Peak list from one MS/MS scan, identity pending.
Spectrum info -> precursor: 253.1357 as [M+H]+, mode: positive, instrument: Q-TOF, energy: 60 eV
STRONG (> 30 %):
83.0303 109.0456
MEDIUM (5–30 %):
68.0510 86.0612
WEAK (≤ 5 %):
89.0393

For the [M+H]+ case the neutral comes to 253.1357 - 1.0073 = 252.1284 Da.
Elemental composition C13H17FN2O2 (+4.0 ppm, RDBE 6), picked from 11 formulas within 10 ppm.
Assign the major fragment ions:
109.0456 C7H6F+, loss of C6H12N2O2; fluorobenzyl
86.0612 C4H8NO+, loss of C9H10FNO
68.0510 C4H6N+, loss of C9H12FNO2
Parts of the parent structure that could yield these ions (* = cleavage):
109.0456 *Cc1ccc(F)cc1
86.0612 *C1CC(O)CN1
68.0510 *C1CNC(*)C1
These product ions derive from O=C(C1CC(O)CN1)N(C)Cc1ccc(F)cc1, molecular formula C13H17FN2O2.
